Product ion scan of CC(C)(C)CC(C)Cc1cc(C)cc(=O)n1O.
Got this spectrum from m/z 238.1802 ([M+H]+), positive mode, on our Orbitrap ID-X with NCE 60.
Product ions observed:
140.0702 100
94.0647 78
123.0674 69
53.0383 56
57.0696 49
95.0488 23
67.0539 18
139.0623 15
105.0569 10
55.0539 9
164.1066 8
111.0674 7
110.0596 6
150.0909 5
117.0569 5
95.0725 5
131.0726 4
93.0569 4
104.0489 4
79.0539 3
